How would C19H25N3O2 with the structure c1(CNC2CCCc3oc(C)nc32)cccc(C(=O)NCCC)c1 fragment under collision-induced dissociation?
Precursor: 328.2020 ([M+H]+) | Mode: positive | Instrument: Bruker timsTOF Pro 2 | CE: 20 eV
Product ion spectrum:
- over 30%: 136.077 [C8H10NO+]
- 5 to 30%: 176.108 [C11H14NO+]	193.134 [C11H17N2O+]
